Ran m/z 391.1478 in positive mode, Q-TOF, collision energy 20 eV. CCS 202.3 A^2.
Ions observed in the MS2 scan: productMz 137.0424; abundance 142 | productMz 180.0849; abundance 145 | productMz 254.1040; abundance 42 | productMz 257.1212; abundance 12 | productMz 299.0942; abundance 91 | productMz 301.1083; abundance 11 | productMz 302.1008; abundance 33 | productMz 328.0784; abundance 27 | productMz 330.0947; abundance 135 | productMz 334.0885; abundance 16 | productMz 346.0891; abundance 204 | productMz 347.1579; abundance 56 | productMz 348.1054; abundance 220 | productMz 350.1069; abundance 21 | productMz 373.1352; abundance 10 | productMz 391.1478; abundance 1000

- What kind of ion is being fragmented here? [M+H]+
- Formula: C23H22N2O2S
- Main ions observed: 348.1054 C21H18NO2S+, 346.0891 C21H16NO2S+, 330.0947 C21H16NOS+
- Losses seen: C2H7N (dimethylamine or ethylamine) to 346.0891
- Inferred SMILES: CCN1CC(=Cc2ccc(SC)cc2)c2nc3ccccc3c(C(=O)O)c2C1
